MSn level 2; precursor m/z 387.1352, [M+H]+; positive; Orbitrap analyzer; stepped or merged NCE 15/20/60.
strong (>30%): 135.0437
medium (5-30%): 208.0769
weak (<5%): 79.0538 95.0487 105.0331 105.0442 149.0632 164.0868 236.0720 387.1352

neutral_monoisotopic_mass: 386.1278. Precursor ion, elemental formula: C20H20FN2O5+. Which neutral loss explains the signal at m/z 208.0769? C9H9NO3. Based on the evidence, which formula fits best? C20H19FN2O5. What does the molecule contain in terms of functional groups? amide, methoxy, carbamate, benzene ring, aryl fluoride. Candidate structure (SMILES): COC(=O)N1CCc2ccc(F)cc2C1C(=O)NCc1ccc2c(c1)OCO2.
